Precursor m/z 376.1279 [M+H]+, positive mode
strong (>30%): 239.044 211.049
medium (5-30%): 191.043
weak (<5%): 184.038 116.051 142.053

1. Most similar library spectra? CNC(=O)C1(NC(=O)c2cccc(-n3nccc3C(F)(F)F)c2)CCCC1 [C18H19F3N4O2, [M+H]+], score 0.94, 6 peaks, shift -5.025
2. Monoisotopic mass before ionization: 375.1195
3. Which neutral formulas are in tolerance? C19H16F3N3O2 (+3.1 ppm), C14H25ClF2NO4P (+7.6 ppm), C12H24Cl2FN5O3 (-9.1 ppm); 106 CHNOPSFCl formulas within 10 ppm
4. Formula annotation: C19H16F3N3O2
5. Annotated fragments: 239.044 C11H6F3N2O+; 211.049 C10H6F3N2+
6. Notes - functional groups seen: amide; methoxy; benzene ring; pyrazole; trifluoromethyl
7. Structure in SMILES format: COc1ccc(C)cc1NC(=O)c1cccc(-n2ccc(C(F)(F)F)n2)c1
8. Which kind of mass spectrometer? Bruker timsTOF Pro 2
9. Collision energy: 40 eV
10. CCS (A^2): 188.5
